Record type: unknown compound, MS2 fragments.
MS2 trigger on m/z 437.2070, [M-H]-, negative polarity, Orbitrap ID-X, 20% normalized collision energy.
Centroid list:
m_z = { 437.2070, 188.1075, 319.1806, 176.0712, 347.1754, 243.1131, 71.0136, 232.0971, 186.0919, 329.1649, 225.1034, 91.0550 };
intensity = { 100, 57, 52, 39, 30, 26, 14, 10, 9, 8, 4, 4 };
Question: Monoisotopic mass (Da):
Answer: 438.2155
Question: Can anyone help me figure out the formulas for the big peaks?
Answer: 347.1754 C22H23N2O2-; 319.1806 C21H23N2O-; 243.1131 C14H15N2O2-; 232.0971 C13H14NO3-; 188.1075 C12H14NO-; 186.0919 C12H12NO-; 176.0712 C10H10NO2-; 71.0136 C3H3O2-
Question: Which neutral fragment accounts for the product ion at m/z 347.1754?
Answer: C3H6O3
Question: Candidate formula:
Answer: C25H30N2O5
Question: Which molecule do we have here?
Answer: quinapril
Question: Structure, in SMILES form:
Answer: CCOC(=O)C(CCc1ccccc1)NC(C)C(=O)N1Cc2ccccc2CC1C(=O)O
